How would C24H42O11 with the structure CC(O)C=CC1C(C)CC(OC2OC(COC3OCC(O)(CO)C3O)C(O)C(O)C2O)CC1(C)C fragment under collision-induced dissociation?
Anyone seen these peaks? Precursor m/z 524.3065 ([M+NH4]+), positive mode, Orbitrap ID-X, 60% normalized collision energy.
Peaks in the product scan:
S > 30 %: 57.0333 [C3H5O+] 69.0332 [C4H5O+] 85.0281 [C4H5O2+] 87.0438 [C4H7O2+] 95.0853 [C7H11+] 97.0281 [C5H5O2+] 107.0853 [C8H11+] 121.1010 [C9H13+]
